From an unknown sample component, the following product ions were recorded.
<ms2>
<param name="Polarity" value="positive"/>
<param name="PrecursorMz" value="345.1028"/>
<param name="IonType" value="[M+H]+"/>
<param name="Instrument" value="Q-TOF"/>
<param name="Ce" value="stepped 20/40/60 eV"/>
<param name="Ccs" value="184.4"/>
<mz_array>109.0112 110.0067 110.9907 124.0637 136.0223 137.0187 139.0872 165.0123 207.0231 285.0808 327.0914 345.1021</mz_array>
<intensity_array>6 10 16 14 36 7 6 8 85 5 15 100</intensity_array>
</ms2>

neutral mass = 344.0943
precursor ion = C16H17N4O3S+
fragments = 327.0914 C16H15N4O2S+, 207.0231 C9H7N2O2S+, 165.0123 C7H5N2OS+, 137.0187 C6H5N2S+, 124.0637 C6H8N2O+
neutral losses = H2O (water) to 327.0914
formula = C16H16N4O3S
rdbe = 11
groups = amide, methoxy, pyridine, thiophene
smiles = COc1ccc(NC(=O)CCc2nnc(-c3ccsc3)o2)c(C)n1
